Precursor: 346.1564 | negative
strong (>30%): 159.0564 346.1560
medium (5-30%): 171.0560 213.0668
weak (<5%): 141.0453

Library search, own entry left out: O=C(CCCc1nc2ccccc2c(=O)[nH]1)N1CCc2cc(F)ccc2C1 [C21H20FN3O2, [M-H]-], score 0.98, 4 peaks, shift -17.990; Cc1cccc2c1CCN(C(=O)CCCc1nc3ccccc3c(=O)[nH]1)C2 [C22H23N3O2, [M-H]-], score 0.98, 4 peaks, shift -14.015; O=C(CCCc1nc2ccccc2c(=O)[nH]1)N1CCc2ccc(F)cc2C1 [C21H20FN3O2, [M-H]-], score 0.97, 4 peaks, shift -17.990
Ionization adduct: [M-H]-
What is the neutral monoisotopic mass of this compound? 347.1634
Candidate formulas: C21H21N3O2 (+0.9 ppm), C10H24ClF2N7O2 (-3.3 ppm), C15H23F2N3O4 (-5.7 ppm), C9H18F5N9 (+9.1 ppm), C13H22FN5O5 (+9.2 ppm); 51 CHNOPSFCl formulas within 10 ppm
Best-fit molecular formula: C21H21N3O2
Determine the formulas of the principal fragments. 213.0668 C12H9N2O2-; 171.0560 C10H7N2O-; 159.0564 C9H7N2O-
Annotation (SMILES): O=C(CCCc1nc2ccccc2c(=O)[nH]1)N1CCc2ccccc2C1
Instrument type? Bruker timsTOF Pro 2
Energy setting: stepped 20/40/60 eV
CCS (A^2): 185.6
